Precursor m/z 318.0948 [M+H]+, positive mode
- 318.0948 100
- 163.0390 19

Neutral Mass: 317.0875
Formula: C14H14F3NO4
Fragments: 163.0390 C9H7O3+
Smiles: COC(=O)c1ccc(C(=O)N2CC(OCC(F)(F)F)C2)cc1
Instrument: Orbitrap ID-X
Collision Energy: NCE 20
